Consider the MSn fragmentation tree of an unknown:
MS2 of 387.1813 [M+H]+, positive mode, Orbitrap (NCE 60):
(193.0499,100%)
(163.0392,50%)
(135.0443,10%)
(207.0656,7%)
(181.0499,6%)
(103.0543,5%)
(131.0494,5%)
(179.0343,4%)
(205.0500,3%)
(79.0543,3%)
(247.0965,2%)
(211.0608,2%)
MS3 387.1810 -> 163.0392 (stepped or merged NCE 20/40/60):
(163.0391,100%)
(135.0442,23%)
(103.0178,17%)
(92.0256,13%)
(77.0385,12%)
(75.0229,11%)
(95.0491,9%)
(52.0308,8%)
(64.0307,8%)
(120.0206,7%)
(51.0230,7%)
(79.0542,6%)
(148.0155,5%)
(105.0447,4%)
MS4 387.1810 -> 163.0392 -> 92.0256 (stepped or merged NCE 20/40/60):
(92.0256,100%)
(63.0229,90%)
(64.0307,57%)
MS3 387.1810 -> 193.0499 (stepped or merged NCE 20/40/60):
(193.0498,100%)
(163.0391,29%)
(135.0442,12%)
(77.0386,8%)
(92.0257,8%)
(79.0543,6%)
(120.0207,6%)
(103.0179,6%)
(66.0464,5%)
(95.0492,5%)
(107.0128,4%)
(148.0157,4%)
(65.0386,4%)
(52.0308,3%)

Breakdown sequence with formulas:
C22H27O6+ -(C13H20O3)-> C9H7O3+
C22H27O6+ -(C12H18O2)-> C10H9O4+
What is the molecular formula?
C22H26O6
Annotation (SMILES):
COc1cc(OC)c2c(c1CC(O)C(C)(C)O)OC(c1ccccc1)CC2=O
Name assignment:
8-(2,3-dihydroxy-3-methylbutyl)-5,7-dimethoxy-2-phenyl-2,3-dihydrochromen-4-one
